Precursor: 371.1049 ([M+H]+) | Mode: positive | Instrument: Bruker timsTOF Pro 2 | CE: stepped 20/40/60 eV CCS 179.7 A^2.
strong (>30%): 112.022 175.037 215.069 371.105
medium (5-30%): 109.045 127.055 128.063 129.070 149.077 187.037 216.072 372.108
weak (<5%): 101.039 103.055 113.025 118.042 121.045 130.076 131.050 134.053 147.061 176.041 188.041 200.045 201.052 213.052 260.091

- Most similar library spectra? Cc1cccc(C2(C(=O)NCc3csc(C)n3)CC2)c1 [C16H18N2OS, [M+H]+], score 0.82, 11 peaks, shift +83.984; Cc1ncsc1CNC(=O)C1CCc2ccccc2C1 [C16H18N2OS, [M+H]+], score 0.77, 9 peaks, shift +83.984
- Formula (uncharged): C17H17F3N2O2S
- What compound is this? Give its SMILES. CC(NC(=O)C1(c2cccc(OC(F)(F)F)c2)CCC1)c1nccs1
- Known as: N-[(1S)-1-(1,3-thiazol-2-yl)ethyl]-1-[3-(trifluoromethoxy)phenyl]cyclobutane-1-carboxamide
